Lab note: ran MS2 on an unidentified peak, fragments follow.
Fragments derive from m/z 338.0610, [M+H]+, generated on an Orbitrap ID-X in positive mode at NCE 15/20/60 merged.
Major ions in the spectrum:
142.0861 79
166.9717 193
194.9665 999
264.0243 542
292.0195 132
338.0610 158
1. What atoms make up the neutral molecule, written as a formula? C16H16ClNO3S
2. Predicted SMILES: CCOC(=O)C1CCCN1C(=O)c1sc2ccccc2c1Cl
